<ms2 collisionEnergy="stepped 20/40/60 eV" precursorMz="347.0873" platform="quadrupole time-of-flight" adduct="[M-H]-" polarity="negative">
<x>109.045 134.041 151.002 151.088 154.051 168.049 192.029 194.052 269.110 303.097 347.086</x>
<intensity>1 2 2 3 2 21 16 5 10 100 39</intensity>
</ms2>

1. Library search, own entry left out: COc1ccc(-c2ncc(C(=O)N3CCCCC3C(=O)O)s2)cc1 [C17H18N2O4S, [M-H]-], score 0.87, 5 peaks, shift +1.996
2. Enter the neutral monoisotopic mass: 348.0944
3. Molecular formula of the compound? C17H17FN2O3S
4. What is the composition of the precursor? C17H16FN2O3S-
5. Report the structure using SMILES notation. O=C(O)C1CCCCN1C(=O)c1cnc(Cc2ccc(F)cc2)s1
